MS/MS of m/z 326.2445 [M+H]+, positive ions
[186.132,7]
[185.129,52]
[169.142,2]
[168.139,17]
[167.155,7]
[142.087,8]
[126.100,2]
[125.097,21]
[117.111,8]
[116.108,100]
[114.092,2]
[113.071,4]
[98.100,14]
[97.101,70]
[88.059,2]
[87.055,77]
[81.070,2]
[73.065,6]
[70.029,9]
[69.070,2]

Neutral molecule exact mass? 325.2365
Which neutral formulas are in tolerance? C10H31N9OS (0.0 ppm), C17H31N3O3 (+2.1 ppm), C12H29F2N7O (-9.0 ppm), C15H30F3N3O (+9.6 ppm); 12 CHNOPSFCl formulas within 10 ppm
Predicted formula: C17H31N3O3
Peak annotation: 185.129 C9H17N2O2+, 168.139 C10H18NO+, 142.087 C7H12NO2+, 125.097 C8H13O+, 116.108 C6H14NO+, 97.101 C7H13+, 87.055 C3H7N2O+, 70.029 C3H4NO+
Structure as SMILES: CC1(C)CN(C(=O)NCCNC(=O)CC2CCCCC2)CCO1
Instrument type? Bruker timsTOF Pro 2
Which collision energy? 40 eV
CCS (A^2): 189.3
